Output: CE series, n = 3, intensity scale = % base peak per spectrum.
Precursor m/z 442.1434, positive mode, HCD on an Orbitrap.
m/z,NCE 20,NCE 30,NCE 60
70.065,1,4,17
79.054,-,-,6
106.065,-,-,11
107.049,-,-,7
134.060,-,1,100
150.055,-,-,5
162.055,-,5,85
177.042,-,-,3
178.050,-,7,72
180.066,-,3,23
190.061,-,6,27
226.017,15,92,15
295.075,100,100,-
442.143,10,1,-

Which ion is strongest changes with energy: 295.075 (C13H15N2O4S+) at the low end, 134.060 (C8H8NO+) at the high end.
1. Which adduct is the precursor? [M+H]+
2. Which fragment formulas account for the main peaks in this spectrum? 295.075 C13H15N2O4S+; 226.017 C9H8NO4S+; 162.055 C9H8NO2+; 134.060 C8H8NO+; 106.065 C7H8N+; 70.065 C4H8N+
3. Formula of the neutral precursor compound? C22H23N3O5S
4. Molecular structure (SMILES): Cc1cc2c(cc1S(=O)(=O)N1CCCC1C(=O)N1CCc3ccccc31)OCC(=O)N2
5. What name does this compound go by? 7-{[2-(2,3-DIHYDRO-1H-INDOLE-1-CARBONYL)PYRROLIDIN-1-YL]SULFONYL}-6-METHYL-3,4-DIHYDRO-2H-1,4-BENZOXAZIN-3-ONE
